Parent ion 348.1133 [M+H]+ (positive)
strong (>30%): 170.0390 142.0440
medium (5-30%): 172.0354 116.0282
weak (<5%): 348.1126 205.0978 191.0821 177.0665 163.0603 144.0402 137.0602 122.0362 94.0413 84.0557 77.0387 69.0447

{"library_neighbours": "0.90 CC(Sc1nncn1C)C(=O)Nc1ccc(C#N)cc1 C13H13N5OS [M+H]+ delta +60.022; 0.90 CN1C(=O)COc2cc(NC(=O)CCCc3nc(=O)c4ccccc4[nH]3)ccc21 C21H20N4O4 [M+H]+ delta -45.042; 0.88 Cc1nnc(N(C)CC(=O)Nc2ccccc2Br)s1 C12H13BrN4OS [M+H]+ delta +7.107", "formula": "C15H17N5O3S", "fragments": "191.0821 C10H11N2O2+; 142.0440 C5H8N3S+; 116.0282 C3H6N3S+", "groups": "methoxy, thioether, benzene ring", "smiles": "COc1ccc(-c2noc(C(C)Sc3nncn3C)n2)cc1OC", "instrument": "Bruker timsTOF Pro 2", "collision_energy": "20/40/60 eV combined", "ccs": "184.1"}
